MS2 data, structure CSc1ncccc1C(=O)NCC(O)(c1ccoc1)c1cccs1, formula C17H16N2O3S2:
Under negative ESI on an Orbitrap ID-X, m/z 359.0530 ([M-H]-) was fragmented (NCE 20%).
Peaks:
46.9955	7 (CH3S-),
183.0555	3 (C11H7N2O-),
199.0504	3 (C11H7N2O2-),
227.0452	100 (C12H7N2O3-),
257.0385	2 (C13H9N2O2S-),
275.0485	68 (C13H11N2O3S-),
359.0521	4 (C17H15N2O3S2-)
